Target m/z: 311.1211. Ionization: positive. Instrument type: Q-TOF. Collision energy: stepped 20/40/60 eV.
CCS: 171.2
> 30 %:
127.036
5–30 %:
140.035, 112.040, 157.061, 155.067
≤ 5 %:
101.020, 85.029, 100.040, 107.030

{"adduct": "[M+H]+", "formula": "C15H16F2N2O3", "smiles": "CCC(NC(=O)COc1cc(C)on1)c1cc(F)ccc1F"}
